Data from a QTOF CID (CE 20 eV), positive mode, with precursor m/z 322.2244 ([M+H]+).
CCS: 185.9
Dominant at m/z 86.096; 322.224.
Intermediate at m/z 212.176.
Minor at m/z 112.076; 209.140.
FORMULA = C16H27N5O2
SMILES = CCN(CC)CC(=O)N1CCN(Cc2noc(C3CC3)n2)CC1
